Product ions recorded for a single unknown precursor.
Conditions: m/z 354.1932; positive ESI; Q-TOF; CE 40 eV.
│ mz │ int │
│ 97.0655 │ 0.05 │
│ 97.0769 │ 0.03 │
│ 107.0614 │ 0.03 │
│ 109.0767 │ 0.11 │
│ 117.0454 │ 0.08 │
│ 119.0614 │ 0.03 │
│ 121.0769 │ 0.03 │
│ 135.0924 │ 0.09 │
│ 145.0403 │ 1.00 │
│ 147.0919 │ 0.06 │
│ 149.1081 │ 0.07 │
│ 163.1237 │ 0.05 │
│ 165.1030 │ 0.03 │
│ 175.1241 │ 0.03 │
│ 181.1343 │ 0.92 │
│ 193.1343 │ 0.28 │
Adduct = [M+H]+
Formula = C19H23N5O2
Groups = amide, pyridine, pyrazole
Smiles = CCn1nccc1C1OCCCC1CNC(=O)c1cc2cccnc2[nH]1
